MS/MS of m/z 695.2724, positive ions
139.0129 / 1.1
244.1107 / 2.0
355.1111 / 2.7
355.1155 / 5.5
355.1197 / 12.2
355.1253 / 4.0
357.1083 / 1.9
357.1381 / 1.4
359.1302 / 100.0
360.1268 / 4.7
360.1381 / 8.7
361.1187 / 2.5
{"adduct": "[2M+Na]+", "neutral_mass": "336.1420", "formula": "C16H21FN4OS", "name": "N-[2-(2-fluorophenyl)-2-methylpropyl]-2-[(4-methyl-4H-1,2,4-triazol-3-yl)sulfanyl]propanamide", "smiles": "CC(Sc1nncn1C)C(=O)NCC(C)(C)c1ccccc1F", "instrument": "Bruker timsTOF Pro 2", "collision_energy": "40 eV", "ccs": "255.0"}
